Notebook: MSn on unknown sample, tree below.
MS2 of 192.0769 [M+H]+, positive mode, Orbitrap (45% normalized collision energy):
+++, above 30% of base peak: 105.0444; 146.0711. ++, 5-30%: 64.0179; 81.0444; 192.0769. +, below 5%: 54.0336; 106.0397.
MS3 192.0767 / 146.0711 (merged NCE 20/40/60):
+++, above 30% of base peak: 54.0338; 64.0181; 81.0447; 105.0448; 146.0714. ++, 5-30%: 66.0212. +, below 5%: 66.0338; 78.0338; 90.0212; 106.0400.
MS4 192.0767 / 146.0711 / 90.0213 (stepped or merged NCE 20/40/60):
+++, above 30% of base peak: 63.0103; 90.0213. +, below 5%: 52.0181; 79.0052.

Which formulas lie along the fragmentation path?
C9H10N3O2+, minus CH2O2 gives C8H8N3+
Which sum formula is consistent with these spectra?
C9H9N3O2
Deduced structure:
Cc1cc(C(=O)O)n2nc(C)cc2n1
